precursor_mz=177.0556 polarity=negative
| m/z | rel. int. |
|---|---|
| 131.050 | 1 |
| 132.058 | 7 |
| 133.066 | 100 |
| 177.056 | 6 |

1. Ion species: [M-H]-
2. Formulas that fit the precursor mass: C8H12F2S (+0.6 ppm), C10H10O3 (-0.7 ppm), C5H11ClN4O (+4.1 ppm)
3. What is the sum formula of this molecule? C10H10O3
4. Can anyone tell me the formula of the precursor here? C10H9O3-
5. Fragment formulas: 133.066 C9H9O-; 132.058 C9H8O-
6. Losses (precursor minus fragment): CO2 (carbon dioxide) to 133.066
7. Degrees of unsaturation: 6
8. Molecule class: Benzofurans / Benzofuranones
9. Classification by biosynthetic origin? Polyketides / Cyclic polyketides / Phthalide derivatives
10. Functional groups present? lactone; phenol; benzene ring
11. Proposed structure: CCC1OC(=O)c2cc(O)ccc21
12. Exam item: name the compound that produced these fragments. 3-ethyl-6-hydroxyphthalide
13. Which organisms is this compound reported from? Curvularia lunata
14. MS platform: Orbitrap ID-X
15. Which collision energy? NCE 30
